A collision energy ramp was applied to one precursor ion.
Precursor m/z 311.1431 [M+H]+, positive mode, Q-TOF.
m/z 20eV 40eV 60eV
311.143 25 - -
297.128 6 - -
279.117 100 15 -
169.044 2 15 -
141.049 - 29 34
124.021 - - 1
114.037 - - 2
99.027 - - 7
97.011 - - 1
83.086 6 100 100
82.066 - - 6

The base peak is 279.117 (C14H19N2O2S+) when the collision energy is low and 83.086 (C6H11+) when it is high.
{"formula": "C15H22N2O3S", "smiles": "C(=O)(OC)c1nc(NC(=O)C2(C)CCCC2)sc1C(C)C"}
